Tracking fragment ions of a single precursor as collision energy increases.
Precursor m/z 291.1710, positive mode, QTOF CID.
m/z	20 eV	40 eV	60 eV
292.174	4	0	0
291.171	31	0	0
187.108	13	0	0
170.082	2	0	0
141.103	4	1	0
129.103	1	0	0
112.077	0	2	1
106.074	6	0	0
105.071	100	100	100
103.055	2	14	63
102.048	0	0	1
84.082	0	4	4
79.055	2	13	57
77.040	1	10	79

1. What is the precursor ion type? [M+H]+
2. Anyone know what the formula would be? C16H22N2O3
3. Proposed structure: C(OCCc1ccccc1)C(=O)N1CC(C)C(C(N)=O)C1
